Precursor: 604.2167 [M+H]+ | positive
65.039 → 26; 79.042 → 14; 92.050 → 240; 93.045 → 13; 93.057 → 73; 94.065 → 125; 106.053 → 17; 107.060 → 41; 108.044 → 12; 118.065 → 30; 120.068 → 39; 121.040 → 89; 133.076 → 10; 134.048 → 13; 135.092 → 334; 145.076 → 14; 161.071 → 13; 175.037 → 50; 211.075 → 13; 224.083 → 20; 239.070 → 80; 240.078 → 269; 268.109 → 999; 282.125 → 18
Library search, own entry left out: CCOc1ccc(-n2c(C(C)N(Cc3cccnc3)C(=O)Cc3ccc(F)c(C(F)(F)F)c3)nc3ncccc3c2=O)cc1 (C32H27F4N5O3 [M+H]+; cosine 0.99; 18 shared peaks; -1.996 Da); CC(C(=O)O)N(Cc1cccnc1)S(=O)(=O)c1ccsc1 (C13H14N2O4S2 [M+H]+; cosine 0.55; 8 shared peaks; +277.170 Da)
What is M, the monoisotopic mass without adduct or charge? 603.2093
Formula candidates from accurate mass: C31H36Cl2F5NO (0.0 ppm), C32H28F3N5O4 (+0.1 ppm), C24H30ClF4N9O3 (-0.3 ppm), C17H35ClF4N9O6P (+3.6 ppm), C34H31F2NO7 (+4.3 ppm); 325 CHNOPSFCl formulas within 5 ppm
Neutral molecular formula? C32H28F3N5O4
Write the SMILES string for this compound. CCOc1ccc(-n2c(C(C)N(Cc3cccnc3)C(=O)Cc3ccc(OC(F)(F)F)cc3)nc3ncccc3c2=O)cc1
Instrument: Orbitrap ID-X
Energy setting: NCE 60
